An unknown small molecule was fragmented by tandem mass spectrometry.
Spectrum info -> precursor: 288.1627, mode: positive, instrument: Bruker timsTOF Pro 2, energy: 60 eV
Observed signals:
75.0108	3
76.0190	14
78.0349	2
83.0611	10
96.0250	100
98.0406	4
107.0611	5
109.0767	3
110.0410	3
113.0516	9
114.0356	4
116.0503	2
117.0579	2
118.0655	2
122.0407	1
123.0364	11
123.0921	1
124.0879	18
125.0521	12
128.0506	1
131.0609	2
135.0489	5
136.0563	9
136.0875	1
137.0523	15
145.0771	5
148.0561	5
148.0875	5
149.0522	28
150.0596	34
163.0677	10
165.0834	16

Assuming [M+H]+, what neutral mass results? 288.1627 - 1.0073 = 287.1554 Da.
Formula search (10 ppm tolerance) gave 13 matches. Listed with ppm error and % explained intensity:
C12H19F2N5O -1.2 ppm, 85%
C15H18FN5 +2.8 ppm, 99%
C12H22FN5S -9.0 ppm, 84%
Chosen: C15H18FN5. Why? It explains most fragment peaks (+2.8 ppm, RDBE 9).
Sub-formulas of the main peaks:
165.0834 C9H10FN2+, loss of C6H9N3
150.0596 C8H7FN2+, loss of C7H12N3
149.0522 C8H6FN2+, loss of C7H13N3
137.0523 C7H6FN2+, loss of C8H13N3
124.0879 C6H10N3+, loss of C9H9FN2
96.0250 C5H3FN+, loss of C10H16N4
76.0190 C5H2N+, loss of C10H17FN4
Compound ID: N-[1-(3-fluoropyridin-2-yl)pyrrolidin-3-yl]-2,6-dimethylpyrimidin-4-amine; molecular formula C15H18FN5; SMILES n1c(NC2CCN(c3ncccc3F)C2)cc(C)nc1C
Positional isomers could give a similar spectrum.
